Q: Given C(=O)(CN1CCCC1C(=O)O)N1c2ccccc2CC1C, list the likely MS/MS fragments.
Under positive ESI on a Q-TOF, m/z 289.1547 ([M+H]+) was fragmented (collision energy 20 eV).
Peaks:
100.0765: 13 "C5H10NO+"
128.0716: 100 "C6H10NO2+"
243.1496: 20 "C15H19N2O+"
289.1558: 24 "C16H21N2O3+"
Collision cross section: 171.4
